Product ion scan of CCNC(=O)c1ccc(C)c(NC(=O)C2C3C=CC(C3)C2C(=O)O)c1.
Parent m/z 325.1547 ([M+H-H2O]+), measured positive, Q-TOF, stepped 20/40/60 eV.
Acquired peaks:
1) 259.109 : 999 C14H15N2O3+
2) 214.051 : 321 C12H8NO3+
3) 325.155 : 223 C19H21N2O3+
4) 188.071 : 216 C11H10NO2+
5) 186.056 : 84 C11H8NO2+
6) 130.066 : 57 C9H8N+
7) 160.077 : 53 C10H10NO+
8) 158.061 : 53 C10H8NO+
9) 142.066 : 44 C10H8N+
10) 91.055 : 35 C7H7+
11) 170.060 : 29
12) 146.061 : 26 C9H8NO+
